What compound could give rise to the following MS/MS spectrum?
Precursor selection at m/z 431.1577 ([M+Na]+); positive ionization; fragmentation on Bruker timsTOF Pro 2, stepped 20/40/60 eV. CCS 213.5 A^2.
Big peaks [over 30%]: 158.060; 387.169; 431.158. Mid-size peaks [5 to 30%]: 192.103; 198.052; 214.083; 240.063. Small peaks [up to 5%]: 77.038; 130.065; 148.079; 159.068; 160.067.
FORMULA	C23H24N2O5
SMILES	C(C(=O)O)C1c2cc(OC)c(OC)cc2CCN1C(=O)c1cn(C)c2ccccc12
NAME	2-[6,7-dimethoxy-2-(1-methyl-1H-indole-3-carbonyl)-1,2,3,4-tetrahydroisoquinolin-1-yl]acetic acid
